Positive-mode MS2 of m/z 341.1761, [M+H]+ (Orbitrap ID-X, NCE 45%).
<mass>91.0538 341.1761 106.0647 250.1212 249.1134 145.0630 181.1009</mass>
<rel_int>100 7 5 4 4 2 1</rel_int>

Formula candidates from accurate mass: C22H20N4 (+0.1 ppm), C13H29ClN4O2S (-3.4 ppm), C9H25ClN10S (+4.5 ppm), C19H26F2OS (+4.6 ppm); 22 CHNOPSFCl formulas within 5 ppm
Give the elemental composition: C22H20N4
Informative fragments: 91.0538 = benzyl/tropylium
Please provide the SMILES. c1ccc(CNc2nc(NCc3ccccc3)c3ccccc3n2)cc1
Identify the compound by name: DBeQ
